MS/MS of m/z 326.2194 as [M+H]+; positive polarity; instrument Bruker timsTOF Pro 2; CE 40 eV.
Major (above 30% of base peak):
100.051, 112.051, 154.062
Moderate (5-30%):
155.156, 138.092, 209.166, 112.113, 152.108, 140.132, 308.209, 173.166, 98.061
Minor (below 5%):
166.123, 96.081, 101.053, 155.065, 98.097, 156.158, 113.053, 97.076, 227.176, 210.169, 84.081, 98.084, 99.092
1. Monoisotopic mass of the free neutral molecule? 325.2114
2. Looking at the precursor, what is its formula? C15H28N5O3+
3. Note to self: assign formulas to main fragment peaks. 154.062 C6H8N3O2+; 112.051 C4H6N3O+; 100.051 C3H6N3O+
4. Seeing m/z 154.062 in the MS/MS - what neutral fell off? C9H20N2O
5. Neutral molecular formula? C15H27N5O3
6. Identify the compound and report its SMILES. CC1CN(CC(C)(C)O)CCN1C(=O)CCn1ncn(C)c1=O
